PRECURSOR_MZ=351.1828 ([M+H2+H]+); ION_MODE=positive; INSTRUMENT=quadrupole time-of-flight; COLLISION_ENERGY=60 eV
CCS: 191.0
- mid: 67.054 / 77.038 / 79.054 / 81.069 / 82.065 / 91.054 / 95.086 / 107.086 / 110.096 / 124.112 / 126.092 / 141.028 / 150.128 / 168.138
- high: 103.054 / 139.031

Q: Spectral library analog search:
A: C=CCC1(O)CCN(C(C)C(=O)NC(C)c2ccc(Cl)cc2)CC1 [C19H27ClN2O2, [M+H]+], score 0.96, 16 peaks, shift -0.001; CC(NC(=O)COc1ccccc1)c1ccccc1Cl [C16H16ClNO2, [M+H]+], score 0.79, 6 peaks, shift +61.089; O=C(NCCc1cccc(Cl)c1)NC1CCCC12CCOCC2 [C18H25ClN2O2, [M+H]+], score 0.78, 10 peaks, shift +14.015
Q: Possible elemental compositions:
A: C17H29FO2S2 (+1.6 ppm), C20H20N4O2 (+3.6 ppm), C17H24ClF3N2 (+5.3 ppm); 58 CHNOPSFCl formulas within 10 ppm
Q: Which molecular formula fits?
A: C20H20N4O2
Q: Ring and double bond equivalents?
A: 13
Q: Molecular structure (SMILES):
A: O=C(Cn1cn[nH]c1=O)N1CCc2ccccc2C1Cc1ccccc1
